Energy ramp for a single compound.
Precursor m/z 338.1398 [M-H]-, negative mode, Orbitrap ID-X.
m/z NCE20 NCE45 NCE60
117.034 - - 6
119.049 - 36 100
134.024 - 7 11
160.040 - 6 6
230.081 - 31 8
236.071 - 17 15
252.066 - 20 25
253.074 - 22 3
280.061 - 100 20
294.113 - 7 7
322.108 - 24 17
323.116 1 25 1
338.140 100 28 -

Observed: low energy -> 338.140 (C20H20NO4-) base peak; high energy -> 119.049 (C8H7O-) base peak.
Key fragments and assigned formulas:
323.116 C19H17NO4-; 322.108 C19H16NO4-; 280.061 C16H10NO4-; 253.074 C15H11NO3-; 252.066 C15H10NO3-; 236.071 C15H10NO2-; 230.081 C13H12NO3-; 134.024 C7H4NO2-
So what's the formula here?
C20H21NO4
Identify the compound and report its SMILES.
CCCC(=O)Nc1ccc2c(c1)C(=O)CC(c1ccc(OC)cc1)O2
